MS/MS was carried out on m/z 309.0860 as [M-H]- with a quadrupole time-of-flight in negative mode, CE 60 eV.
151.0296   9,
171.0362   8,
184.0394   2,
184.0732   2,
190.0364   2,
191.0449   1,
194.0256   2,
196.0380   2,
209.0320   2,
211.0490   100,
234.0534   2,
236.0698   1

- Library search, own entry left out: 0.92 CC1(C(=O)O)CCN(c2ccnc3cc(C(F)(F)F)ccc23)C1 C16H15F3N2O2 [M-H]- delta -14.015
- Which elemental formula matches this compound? C15H13F3N2O2
- Best-matching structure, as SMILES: O=C(O)C1CCN(c2ccnc3cc(C(F)(F)F)ccc23)C1
- What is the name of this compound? 1-[7-(trifluoromethyl)quinolin-4-yl]pyrrolidine-3-carboxylic acid
